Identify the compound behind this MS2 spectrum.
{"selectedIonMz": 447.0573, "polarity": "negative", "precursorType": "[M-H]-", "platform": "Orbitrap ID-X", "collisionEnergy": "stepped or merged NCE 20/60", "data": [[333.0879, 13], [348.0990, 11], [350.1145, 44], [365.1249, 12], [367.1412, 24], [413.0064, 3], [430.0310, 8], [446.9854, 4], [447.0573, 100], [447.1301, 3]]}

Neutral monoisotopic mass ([M-H]-): 447.0573 + 1.0073 = 448.0646 Da
Allowing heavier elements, C20H16N8Se fits at -3.9 ppm (RDBE 17).
What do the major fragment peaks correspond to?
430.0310 C20H12N7Se-, loss of ammonia (H3N)
413.0064 C20H9N6Se-, loss of H6N2
Suggested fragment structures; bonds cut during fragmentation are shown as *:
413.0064 *C(=N)c1ccc2nc(-c3ccc(-c4nc5ccc(C(*)=N)cc5[nH]4)[se]3)[nH]c2c1
The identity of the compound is N=C(N)c1ccc2nc(-c3ccc(-c4nc5ccc(C(=N)N)cc5[nH]4)[se]3)[nH]c2c1, formula C20H16N8Se.
